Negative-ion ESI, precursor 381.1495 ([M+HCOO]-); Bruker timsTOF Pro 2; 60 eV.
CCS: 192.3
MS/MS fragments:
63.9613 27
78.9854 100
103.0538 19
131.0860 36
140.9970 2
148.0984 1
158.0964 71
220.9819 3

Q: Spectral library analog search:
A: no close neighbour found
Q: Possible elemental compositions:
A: C17H24N2O3S (+1.6 ppm), C14H25FN2O4S (-1.8 ppm), C15H21FN6S (-5.8 ppm), C17H21FN2O4 (+8.2 ppm); 50 CHNOPSFCl formulas within 10 ppm
Q: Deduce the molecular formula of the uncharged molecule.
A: C17H24N2O3S
Q: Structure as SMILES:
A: C(CC(C)NC(=O)N1CCC=C(c2ccccc2)C1)S(C)(=O)=O
Q: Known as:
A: N-(4-methanesulfonylbutan-2-yl)-5-phenyl-1,2,3,6-tetrahydropyridine-1-carboxamide
